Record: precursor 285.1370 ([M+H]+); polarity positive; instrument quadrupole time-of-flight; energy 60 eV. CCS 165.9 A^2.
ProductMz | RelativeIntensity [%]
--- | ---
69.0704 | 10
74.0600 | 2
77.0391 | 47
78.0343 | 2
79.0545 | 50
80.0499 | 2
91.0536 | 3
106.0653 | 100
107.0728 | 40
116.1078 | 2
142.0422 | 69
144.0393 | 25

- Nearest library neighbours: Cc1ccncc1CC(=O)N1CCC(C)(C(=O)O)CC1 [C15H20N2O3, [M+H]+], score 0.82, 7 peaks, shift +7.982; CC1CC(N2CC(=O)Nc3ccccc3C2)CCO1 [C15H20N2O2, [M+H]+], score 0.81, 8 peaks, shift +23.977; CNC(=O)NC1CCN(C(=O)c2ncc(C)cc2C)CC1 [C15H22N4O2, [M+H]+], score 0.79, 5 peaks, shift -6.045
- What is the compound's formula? C14H21ClN2O2
- Deduce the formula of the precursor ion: C14H22ClN2O2+
- Assign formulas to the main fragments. 142.0422 C7H9ClN+, 107.0728 C7H9N+, 106.0653 C7H8N+, 79.0545 C6H7+, 77.0391 C6H5+
- What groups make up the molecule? amide, alcohol, secondary amine, benzene ring, aryl chloride
- Canonical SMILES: Cc1cccc(Cl)c1NC(=O)CNC(CO)C(C)C
